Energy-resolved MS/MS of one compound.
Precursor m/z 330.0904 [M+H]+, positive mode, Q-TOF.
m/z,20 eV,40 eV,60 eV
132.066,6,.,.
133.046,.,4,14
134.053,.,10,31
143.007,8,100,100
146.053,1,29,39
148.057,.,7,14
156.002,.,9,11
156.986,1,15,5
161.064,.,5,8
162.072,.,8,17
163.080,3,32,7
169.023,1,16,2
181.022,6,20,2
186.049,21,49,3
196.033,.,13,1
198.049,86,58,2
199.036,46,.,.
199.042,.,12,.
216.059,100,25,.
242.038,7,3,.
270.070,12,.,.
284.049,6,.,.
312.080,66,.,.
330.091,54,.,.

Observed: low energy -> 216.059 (C10H12ClFNO+) base peak; high energy -> 143.007 (C7H5ClF+) base peak.
Q: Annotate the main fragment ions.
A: 312.080 C15H16ClFNO3+; 270.070 C13H14ClFNO2+; 216.059 C10H12ClFNO+; 198.049 C10H10ClFN+; 196.033 C10H8ClFN+; 186.049 C9H10ClFN+; 181.022 C10H7ClF+; 169.023 C9H7ClF+
Q: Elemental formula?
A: C15H17ClFNO4
Q: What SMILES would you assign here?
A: CCOC(=O)CC(=O)NC1CCOC1c1ccc(Cl)c(F)c1
